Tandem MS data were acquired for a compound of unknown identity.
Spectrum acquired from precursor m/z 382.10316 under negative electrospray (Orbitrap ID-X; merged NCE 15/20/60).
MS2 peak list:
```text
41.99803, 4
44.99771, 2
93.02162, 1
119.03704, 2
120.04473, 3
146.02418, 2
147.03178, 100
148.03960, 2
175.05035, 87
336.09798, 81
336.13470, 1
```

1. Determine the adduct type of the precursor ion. [M+HCOO]-
2. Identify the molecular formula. C18H15N3O4
3. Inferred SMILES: CC(=O)c1cccc(NC(=O)Cn2nc(-c3ccco3)ccc2=O)c1
